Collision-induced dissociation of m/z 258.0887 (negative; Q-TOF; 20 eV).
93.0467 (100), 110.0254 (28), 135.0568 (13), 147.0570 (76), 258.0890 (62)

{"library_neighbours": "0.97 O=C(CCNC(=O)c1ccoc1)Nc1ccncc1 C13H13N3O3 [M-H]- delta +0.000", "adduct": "[M-H]-", "candidate_formulas": "C13H13N3O3 (+1.1 ppm), C11H18NO4P (-5.3 ppm), C13H16ClF2N (+7.9 ppm); 21 CHNOPSFCl formulas within 10 ppm", "formula": "C13H13N3O3", "precursor_ion": "C13H12N3O3-", "fragments": "147.0570 C8H7N2O-; 110.0254 C5H4NO2-; 93.0467 C5H5N2-", "smiles": "N(CCC(=O)Nc1cccnc1)C(=O)c1ccoc1"}
